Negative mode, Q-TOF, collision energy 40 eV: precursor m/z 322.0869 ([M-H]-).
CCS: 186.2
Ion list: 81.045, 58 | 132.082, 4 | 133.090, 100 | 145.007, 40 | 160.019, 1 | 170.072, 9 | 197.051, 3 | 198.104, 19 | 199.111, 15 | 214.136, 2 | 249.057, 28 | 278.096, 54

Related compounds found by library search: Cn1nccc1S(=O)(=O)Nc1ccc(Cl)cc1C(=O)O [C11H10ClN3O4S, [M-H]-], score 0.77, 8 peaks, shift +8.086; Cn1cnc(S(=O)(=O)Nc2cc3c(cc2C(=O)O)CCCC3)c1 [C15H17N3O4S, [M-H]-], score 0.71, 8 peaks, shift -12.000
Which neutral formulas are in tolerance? C14H17N3O4S (+0.6 ppm), C6H17Cl2F2N9 (-3.2 ppm), C8H19F2N3O6S (-6.5 ppm), C14H17F4NOS (-7.8 ppm), C8H17ClF3N5O3 (-9.4 ppm); 65 CHNOPSFCl formulas within 10 ppm
Anyone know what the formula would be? C14H17N3O4S
Give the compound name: 2-(1-methyl-1H-pyrazole-3-sulfonamido)-5-propylbenzoic acid
Structure, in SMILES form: CCCc1ccc(NS(=O)(=O)c2ccn(C)n2)c(C(=O)O)c1
